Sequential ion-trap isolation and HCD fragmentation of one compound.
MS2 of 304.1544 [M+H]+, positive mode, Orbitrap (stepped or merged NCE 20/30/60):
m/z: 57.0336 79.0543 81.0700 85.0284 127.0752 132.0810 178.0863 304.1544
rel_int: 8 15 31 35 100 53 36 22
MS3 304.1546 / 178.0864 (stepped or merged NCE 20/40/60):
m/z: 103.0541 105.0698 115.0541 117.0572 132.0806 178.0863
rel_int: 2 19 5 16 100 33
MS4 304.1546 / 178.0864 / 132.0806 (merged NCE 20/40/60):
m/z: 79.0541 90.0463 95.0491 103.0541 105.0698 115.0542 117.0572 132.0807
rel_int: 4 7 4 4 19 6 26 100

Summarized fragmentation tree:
C17H22NO4+, minus C7H10O2 gives C10H12NO2+, minus CH2O2 gives C9H10N+
Formula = C17H21NO4
Smiles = O=C(O)C1c2ccccc2CCN1C(=O)CCC1CCCO1
